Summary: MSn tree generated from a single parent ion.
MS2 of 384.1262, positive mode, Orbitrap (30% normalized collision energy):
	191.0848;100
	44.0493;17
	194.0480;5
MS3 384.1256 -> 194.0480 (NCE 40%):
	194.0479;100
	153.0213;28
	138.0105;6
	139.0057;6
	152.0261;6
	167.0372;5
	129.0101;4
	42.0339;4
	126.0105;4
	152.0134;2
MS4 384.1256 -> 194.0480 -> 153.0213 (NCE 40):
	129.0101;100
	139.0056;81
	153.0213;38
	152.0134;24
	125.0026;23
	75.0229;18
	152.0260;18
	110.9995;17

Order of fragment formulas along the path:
C16H23ClN5O2S+ -(C7H14N2O2S)-> C9H9ClN3+ -(C2H3N)-> C7H6ClN2+
{"adduct": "[M+H]+", "formula": "C16H22ClN5O2S", "smiles": "CNS(=O)(=O)C1CCN(Cc2nnc(-c3ccc(Cl)cc3)n2C)CC1"}
